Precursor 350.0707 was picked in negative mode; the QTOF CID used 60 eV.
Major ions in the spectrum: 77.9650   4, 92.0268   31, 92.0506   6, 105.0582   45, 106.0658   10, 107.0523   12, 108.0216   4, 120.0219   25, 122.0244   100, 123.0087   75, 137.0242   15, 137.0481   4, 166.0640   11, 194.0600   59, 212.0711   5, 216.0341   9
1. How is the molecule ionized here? [M-H]-
2. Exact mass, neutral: 351.0777
3. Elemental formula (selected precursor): C16H16NO6S-
4. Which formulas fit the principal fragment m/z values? 216.0341 C8H10NO4S-; 137.0481 C7H7NO2-; 120.0219 C7H4O2-; 106.0658 C7H8N-; 105.0582 C7H7N-; 92.0506 C6H6N-; 92.0268 C6H4O-; 77.9650 NO2S-
5. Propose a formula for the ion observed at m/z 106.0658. C7H8N-
6. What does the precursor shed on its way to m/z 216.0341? C8H6O2
7. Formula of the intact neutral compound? C16H17NO6S
8. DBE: 9
9. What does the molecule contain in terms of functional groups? carboxylic acid; methoxy; aniline nitrogen; sulfonamide; benzene ring
10. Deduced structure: COc1ccc(OC)c(S(=O)(=O)Nc2cccc(C(=O)O)c2C)c1
11. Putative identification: 3-(2,5-dimethoxybenzenesulfonamido)-2-methylbenzoic acid
